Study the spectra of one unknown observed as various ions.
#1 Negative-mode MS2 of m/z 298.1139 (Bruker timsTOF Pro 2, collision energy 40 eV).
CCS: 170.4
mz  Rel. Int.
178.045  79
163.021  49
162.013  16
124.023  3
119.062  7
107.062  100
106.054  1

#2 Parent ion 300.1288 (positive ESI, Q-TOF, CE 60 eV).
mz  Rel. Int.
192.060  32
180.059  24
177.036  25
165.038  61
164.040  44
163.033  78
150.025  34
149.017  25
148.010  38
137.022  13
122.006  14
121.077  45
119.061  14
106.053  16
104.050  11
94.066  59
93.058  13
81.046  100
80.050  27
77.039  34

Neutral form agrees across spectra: 299.1212 from 298.1139 as [M-H]-; 299.1215 from 300.1288 as [M+H]+.
- Give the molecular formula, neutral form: C15H17N5S
- MS2 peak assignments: from the [M+H]+ precursor, 165.038 C7H7N3S+, 163.033 C8H7N2S+, 121.077 C7H9N2+, 94.066 C6H8N+, 81.046 C4H5N2+
- Identify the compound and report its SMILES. CCc1cc2c(N3CCCC3c3ccn[nH]3)ncnc2s1
